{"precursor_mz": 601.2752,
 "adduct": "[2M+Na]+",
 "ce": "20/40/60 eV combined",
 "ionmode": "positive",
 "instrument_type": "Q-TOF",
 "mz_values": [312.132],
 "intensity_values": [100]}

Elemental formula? C15H19N3O3.
